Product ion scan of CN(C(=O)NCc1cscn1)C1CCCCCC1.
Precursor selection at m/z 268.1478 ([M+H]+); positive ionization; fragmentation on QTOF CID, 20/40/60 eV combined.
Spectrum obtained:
- tall, over 30%: 97.102 / 98.007 / 128.144
- medium, 5 to 30%: 70.995 / 115.033 / 141.013 / 154.123 / 268.148
- short, up to 5%: 69.070 / 172.054
CCS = 164.4
